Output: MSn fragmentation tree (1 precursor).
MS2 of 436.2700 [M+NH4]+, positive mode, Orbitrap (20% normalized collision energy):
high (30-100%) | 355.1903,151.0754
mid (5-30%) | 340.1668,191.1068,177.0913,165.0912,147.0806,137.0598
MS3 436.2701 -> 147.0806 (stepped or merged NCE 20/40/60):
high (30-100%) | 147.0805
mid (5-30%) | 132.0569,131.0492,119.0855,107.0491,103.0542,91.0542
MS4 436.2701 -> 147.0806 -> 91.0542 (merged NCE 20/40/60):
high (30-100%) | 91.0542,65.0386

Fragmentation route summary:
C24H38NO6+ -(C14H27NO5)-> C10H11O+ -(C3H4O)-> C7H7+
1. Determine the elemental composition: C24H34O6
2. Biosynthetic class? Shikimates and Phenylpropanoids; Lignans; Dibenzylbutane lignans
3. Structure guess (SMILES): c1cc(OC)c(OC)cc1CC(COC)C(COC)Cc1ccc(OC)c(OC)c1
4. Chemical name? Phyllanthin
